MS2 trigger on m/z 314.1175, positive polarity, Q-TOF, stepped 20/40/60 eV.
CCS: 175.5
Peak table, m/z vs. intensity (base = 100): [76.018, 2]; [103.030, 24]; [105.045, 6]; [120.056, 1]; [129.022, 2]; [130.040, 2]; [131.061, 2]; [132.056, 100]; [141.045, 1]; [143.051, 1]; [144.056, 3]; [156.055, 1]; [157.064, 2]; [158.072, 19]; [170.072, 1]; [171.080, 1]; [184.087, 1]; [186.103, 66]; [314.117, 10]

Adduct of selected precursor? [M+H]+
Neutral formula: C16H16ClN5
Suggested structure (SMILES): N#Cc1ccc(N2CCC(Nc3ccc(Cl)cn3)CC2)nc1
